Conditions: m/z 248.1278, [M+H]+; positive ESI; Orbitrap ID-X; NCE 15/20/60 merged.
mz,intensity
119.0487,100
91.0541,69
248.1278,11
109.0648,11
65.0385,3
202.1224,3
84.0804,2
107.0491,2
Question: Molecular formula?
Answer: C14H17NO3
Question: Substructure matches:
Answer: carboxylic acid, amide, benzene ring, piperidine
Question: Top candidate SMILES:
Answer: Cc1ccccc1C(=O)N1CCCCC1C(=O)O
Question: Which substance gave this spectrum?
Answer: 1-(2-METHYLBENZOYL)PIPERIDINE-2-CARBOXYLIC ACID
